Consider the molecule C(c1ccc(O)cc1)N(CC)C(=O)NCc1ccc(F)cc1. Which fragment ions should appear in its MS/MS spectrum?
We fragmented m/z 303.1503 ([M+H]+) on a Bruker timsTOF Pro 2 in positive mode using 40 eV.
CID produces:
strong (>30%): 107.0494 109.0450
medium (5-30%): 77.0386
